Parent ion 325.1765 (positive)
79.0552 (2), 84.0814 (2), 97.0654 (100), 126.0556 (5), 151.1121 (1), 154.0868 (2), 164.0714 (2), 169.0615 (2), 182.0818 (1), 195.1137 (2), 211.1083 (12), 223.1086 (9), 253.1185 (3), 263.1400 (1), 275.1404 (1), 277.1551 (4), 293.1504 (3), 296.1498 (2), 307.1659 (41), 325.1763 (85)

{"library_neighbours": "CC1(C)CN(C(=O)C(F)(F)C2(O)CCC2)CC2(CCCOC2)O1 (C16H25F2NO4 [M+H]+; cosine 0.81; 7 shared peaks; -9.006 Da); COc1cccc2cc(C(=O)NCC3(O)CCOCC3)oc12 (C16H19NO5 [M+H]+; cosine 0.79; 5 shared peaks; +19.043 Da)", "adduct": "[M+H]+", "formula": "C16H24N2O5", "smiles": "N1(C(=O)c2cc(COC)on2)CC(C)(C)OC2(CCCOC2)C1", "name": "4-[5-(methoxymethyl)-1,2-oxazole-3-carbonyl]-2,2-dimethyl-1,8-dioxa-4-azaspiro[5.5]undecane", "instrument": "Bruker timsTOF Pro 2", "collision_energy": "20 eV", "ccs": "173.7"}
